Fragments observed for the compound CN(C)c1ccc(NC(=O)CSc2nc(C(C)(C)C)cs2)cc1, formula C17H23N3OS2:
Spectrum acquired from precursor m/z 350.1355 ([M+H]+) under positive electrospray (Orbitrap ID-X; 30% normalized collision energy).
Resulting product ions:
```
• 136.0994 (0.032) C8H12N2+
• 137.1068 (0.028) C8H13N2+
• 149.1072 (0.132) C9H13N2+
• 159.0915 (0.026) C10H11N2+
• 162.0786 (0.073) C9H10N2O+
• 177.1022 (1.000) C10H13N2O+
• 186.0406 (0.156) C8H12NS2+
• 214.0355 (0.607) C9H12NOS2+
• 332.1247 (0.035) C17H22N3S2+
• 350.1350 (0.132) C17H24N3OS2+
```
